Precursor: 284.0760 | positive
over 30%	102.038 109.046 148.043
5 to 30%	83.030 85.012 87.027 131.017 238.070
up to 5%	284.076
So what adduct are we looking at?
[M+H]+
Formula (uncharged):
C13H14FNO3S
Annotated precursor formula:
C13H15FNO3S+
Main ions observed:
238.070 C12H13FNOS+; 148.043 C5H10NO2S+; 109.046 C7H6F+; 102.038 C4H8NS+; 87.027 C4H7S+
Substructures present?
carboxylic acid, amide, thioether, benzene ring, aryl fluoride
Exam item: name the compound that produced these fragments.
3-[2-(2-fluorophenyl)acetamido]thiolane-3-carboxylic acid
Molecular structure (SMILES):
c1cccc(CC(=O)NC2(C(=O)O)CCSC2)c1F
Which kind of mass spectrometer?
Bruker timsTOF Pro 2
Which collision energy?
20/40/60 eV combined
